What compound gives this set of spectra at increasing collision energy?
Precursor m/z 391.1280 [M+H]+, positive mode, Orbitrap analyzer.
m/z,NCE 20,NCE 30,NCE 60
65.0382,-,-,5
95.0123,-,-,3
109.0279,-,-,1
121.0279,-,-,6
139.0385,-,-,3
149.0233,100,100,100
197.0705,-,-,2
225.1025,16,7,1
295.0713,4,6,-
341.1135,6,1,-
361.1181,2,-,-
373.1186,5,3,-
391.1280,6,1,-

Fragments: 225.1025 C14H13N2O+, 149.0233 C8H5O3+
Formula: C22H18N2O5
Smiles: O=C(Nc1ccc2c(c1)N(C(=O)c1ccco1)CCC2)c1ccc2c(c1)OCO2
